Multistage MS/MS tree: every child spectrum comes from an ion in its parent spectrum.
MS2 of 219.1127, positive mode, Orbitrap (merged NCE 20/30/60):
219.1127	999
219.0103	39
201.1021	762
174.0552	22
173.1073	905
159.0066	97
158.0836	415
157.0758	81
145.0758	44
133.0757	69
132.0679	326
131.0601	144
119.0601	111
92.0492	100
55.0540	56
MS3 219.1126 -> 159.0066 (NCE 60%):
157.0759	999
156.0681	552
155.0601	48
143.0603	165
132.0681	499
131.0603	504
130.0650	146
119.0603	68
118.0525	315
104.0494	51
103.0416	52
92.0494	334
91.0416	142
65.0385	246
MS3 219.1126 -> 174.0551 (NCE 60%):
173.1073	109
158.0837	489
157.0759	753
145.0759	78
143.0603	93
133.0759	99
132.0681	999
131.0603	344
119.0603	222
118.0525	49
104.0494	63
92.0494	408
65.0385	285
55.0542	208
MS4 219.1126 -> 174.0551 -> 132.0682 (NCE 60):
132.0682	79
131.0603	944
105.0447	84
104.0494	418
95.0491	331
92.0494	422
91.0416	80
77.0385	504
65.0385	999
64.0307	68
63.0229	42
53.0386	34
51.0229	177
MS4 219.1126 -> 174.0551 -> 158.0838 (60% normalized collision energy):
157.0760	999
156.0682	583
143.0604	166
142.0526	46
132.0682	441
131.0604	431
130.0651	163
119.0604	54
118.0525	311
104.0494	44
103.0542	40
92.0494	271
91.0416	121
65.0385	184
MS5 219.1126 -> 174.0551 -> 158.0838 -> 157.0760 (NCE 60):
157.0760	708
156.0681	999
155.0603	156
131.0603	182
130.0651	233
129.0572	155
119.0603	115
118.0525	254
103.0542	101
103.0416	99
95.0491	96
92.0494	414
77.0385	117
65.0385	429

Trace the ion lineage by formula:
C12H15N2O2+ -(C2H7N)-> C10H8NO2+
Adduct: [M+H]+
Formula: C12H14N2O2
Smiles: CC(C)(Cc1nc2ccccc2[nH]1)C(=O)O
